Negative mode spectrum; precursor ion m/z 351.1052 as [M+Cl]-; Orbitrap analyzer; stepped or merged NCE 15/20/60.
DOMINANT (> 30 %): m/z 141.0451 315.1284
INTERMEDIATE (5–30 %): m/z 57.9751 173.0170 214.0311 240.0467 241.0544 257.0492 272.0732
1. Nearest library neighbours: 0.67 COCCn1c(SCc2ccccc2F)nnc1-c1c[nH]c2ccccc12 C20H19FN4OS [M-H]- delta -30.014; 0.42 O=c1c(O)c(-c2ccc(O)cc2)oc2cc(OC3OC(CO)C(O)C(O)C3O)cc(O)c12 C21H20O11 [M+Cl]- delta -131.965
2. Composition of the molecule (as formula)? C16H20N4OS
3. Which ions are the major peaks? 315.1284 C16H19N4OS-, 272.0732 C13H12N4OS-
4. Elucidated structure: COCCn1c(SC(C)C)nnc1-c1c[nH]c2ccccc12
